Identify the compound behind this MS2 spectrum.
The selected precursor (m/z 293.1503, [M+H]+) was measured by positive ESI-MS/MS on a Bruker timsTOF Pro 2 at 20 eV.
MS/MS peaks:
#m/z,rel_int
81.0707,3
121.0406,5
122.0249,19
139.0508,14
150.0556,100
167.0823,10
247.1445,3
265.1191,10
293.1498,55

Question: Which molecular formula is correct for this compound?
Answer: C15H20N2O4
Question: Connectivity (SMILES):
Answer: CCOc1ncccc1C(=O)NC1CCC(C(=O)O)CC1
